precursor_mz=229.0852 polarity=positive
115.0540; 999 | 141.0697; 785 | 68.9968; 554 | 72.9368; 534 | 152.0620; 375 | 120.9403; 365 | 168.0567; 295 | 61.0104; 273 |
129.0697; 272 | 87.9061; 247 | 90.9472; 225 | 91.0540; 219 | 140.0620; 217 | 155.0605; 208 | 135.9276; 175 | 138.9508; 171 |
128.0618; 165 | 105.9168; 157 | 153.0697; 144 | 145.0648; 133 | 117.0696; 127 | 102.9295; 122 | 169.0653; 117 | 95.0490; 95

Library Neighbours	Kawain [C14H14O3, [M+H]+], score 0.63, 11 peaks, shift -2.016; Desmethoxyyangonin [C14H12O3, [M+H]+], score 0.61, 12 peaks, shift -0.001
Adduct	[M+H-H2O]+
Neutral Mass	246.0892
Formula	C14H14O4
Name	(2S,3S)-3-hydroxy-4-methoxy-2-[(E)-2-phenylethenyl]-2,3-dihydropyran-6-one
Smiles	COC1=CC(=O)OC(C=Cc2ccccc2)C1O
Instrument	Orbitrap ID-X
Collision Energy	NCE 60
